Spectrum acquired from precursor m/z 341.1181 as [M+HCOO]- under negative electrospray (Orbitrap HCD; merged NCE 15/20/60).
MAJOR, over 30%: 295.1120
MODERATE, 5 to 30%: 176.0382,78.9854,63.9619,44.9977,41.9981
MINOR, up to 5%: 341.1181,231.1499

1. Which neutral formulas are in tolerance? C14H20N2O3S (+1.5 ppm), C14H18ClFN4 (-1.7 ppm), C9H15F3N6O2 (-3.2 ppm); 19 CHNOPSFCl formulas within 5 ppm
2. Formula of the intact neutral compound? C14H20N2O3S
3. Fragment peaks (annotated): 295.1120 C14H19N2O3S-, 78.9854 CH3O2S-, 41.9981 CNO-
4. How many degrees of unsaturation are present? 6
5. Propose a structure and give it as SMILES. c1(C)cccc(CNC2(C(N)=O)CCS(=O)(=O)CC2)c1
